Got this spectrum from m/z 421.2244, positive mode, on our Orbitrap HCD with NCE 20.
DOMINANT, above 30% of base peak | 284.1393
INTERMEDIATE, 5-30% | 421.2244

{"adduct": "[M+H]+", "candidate_formulas": "C17H34ClN6O2P (+0.4 ppm), C21H35ClF2N2S (-1.5 ppm), C14H35ClFN6O3P (-2.3 ppm), C24H28N4O3 (+2.3 ppm); 53 CHNOPSFCl formulas within 5 ppm", "formula": "C24H28N4O3", "name": "N-(4-ETHOXYPHENYL)-2-[4-(3-METHYLPIPERIDIN-1-YL)-2-OXO-1,2-DIHYDROQUINAZOLIN-1-YL]ACETAMIDE", "smiles": "CCOc1ccc(NC(=O)Cn2c(=O)nc(N3CCCC(C)C3)c3ccccc32)cc1"}
